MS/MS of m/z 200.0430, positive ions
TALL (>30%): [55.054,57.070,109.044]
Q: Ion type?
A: [M+Na]+
Q: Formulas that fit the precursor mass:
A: C8H7N3O2 (-0.3 ppm)
Q: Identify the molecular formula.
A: C8H7N3O2
Q: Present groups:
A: carboxylic acid, pyridine, imidazole
Q: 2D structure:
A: Cn1c(C(=O)O)nc2ncccc21
Q: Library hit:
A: 1-Methyl-1H-imidazo[4,5-b]pyridine-2-carboxylic acid
Q: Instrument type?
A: Orbitrap ID-X
Q: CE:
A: NCE 60
